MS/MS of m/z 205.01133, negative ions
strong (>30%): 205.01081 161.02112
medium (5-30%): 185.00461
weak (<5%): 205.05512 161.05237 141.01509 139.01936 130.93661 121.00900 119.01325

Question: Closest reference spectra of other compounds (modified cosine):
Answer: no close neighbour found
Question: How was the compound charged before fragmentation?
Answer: [M-H]-
Question: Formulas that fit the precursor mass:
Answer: C6H2N6O3 (-1.1 ppm), C5H10Cl2F2N2 (-1.5 ppm), C8H5F3O3 (-2.3 ppm); 6 CHNOPSFCl formulas within 5 ppm
Question: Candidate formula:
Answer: C8H5F3O3
Question: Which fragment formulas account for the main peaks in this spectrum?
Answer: 185.00461 C8H3F2O3-; 161.02112 C7H4F3O-; 139.01936 C7H4FO2-; 119.01325 C7H3O2-
Question: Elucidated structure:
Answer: O=C(O)c1ccc(C(F)(F)F)c(O)c1
Question: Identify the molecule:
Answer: 3-hydroxy-4-(trifluoromethyl)benzoic Acid
Question: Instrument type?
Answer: Orbitrap ID-X
Question: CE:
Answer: 20% (normalized)
